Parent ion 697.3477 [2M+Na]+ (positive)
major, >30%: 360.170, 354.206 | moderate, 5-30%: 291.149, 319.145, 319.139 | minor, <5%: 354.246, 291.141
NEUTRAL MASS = 337.1790
FORMULA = C20H23N3O2
FRAGMENTS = 319.145 C20H19N2O2+
SMILES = C12CCC(C=C(c3ccccc3)C1)N2C(=O)Nc1c(C)noc1CC
NAME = N-(5-ethyl-3-methyl-1,2-oxazol-4-yl)-3-phenyl-8-azabicyclo[3.2.1]oct-2-ene-8-carboxamide
INSTRUMENT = Bruker timsTOF Pro 2
COLLISION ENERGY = 20/40/60 eV combined
CCS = 266.1
